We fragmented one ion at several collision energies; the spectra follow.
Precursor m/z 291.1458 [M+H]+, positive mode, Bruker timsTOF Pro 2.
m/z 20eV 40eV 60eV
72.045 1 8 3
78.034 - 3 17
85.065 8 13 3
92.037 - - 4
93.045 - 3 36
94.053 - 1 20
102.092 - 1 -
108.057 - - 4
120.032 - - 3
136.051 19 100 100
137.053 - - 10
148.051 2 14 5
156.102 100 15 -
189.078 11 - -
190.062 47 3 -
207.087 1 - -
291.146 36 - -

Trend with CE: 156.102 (C8H14NO2+) dominant early, 136.051 (C6H6N3O+) dominant late.
- What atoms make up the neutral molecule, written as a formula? C14H18N4O3
- Structure, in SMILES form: C(=O)(CCn1nc2ccccn2c1=O)NC1(C)CCOC1
